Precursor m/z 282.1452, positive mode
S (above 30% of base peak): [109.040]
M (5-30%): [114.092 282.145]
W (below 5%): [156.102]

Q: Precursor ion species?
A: [M+H]+
Q: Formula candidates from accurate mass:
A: C13H25ClFNS (-0.4 ppm), C13H19N3O4 (+1.3 ppm), C11H24FN3S2 (-5.8 ppm); 16 CHNOPSFCl formulas within 10 ppm
Q: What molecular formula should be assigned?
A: C13H19N3O4
Q: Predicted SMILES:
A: Cn1cc(C(=O)N(CCC(=O)O)CC2CCCO2)cn1
Q: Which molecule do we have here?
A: 3-[1-(1-methyl-1H-pyrazol-4-yl)-N-[(oxolan-2-yl)methyl]formamido]propanoic acid
Q: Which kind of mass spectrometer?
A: Bruker timsTOF Pro 2
Q: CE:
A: stepped 20/40/60 eV
Q: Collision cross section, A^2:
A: 162.8
